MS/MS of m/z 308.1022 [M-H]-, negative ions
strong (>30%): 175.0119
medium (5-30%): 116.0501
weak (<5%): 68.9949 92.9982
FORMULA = C15H14F3N3O
PRECURSOR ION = C15H13F3N3O-
FRAGMENTS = 116.0501 C8H6N-
RDBE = 9
SMILES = CC1Cc2ccccc2N1C(=O)Cn1ccc(C(F)(F)F)n1
NAME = 1-(2-methyl-2,3-dihydro-1H-indol-1-yl)-2-[3-(trifluoromethyl)-1H-pyrazol-1-yl]ethan-1-one
INSTRUMENT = Bruker timsTOF Pro 2
COLLISION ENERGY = stepped 20/40/60 eV
CCS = 169.5
